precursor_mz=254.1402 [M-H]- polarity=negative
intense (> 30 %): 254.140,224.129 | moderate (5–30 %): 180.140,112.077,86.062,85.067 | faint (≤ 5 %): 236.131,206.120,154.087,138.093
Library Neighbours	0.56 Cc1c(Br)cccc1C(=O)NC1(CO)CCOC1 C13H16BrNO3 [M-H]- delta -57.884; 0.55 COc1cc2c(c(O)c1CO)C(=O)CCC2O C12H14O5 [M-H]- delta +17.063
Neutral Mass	255.1471
Candidate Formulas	C13H21NO4 (+1.6 ppm), C10H22FNO5 (-2.8 ppm), C8H22ClN5O2 (+5.0 ppm), C7H22N5O3P (+5.7 ppm); 8 CHNOPSFCl formulas within 10 ppm
Formula	C13H21NO4
Fragments	224.129 C12H18NO3-; 180.140 C11H18NO-; 112.077 C6H10NO-
Smiles	CC(C)(CO)C(=O)NC1CC2CC(C(=O)O)CC21
Instrument	Bruker timsTOF Pro 2
Collision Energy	stepped 20/40/60 eV
Ccs	160.6
